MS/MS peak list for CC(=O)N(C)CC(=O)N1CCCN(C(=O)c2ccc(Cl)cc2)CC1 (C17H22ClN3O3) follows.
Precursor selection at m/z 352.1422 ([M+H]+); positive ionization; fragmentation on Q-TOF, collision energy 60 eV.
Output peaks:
196.052 5 C10H11ClNO+
138.996 100 C7H4ClO+
129.011 2
114.056 41 C5H8NO2+
111.000 44 C6H4Cl+
86.061 61 C4H8NO+
CCS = 176.5
